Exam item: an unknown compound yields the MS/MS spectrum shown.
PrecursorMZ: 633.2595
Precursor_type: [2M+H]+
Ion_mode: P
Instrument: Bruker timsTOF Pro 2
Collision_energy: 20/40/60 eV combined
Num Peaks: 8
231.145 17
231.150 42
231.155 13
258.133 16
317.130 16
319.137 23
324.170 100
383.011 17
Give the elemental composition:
C17H20N2O2S
Note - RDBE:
9
Which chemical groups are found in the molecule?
amide, phenol, benzene ring, piperidine, thiazole
What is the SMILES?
CCc1cc(C(=O)N2CCC(c3nccs3)CC2)ccc1O
Molecule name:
2-ethyl-4-[4-(1,3-thiazol-2-yl)piperidine-1-carbonyl]phenol
